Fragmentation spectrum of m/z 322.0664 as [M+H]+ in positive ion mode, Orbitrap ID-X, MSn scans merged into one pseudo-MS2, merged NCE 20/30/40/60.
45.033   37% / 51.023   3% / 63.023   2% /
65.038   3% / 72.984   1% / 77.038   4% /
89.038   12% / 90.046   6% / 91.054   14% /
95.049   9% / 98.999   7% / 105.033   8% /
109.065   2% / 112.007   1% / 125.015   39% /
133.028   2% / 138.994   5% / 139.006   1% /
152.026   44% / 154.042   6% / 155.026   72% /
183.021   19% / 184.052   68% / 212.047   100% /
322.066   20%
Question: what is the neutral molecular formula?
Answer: C16H16ClNO2S
Question: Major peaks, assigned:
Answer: 212.047 C10H11ClNO2+; 184.052 C9H11ClNO+; 155.026 C8H8ClO+; 152.026 C8H7ClN+; 125.015 C7H6Cl+
Question: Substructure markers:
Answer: 125.015 = chlorobenzyl; 91.054 = benzyl/tropylium
Question: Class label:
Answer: Organic acids and derivatives > Carboxylic acids and derivatives > Amino acids, peptides, and analogues
Question: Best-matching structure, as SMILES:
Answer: COC(=O)C(c1ccccc1Cl)N1CCc2sccc2C1
Question: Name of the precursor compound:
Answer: clopidogrel
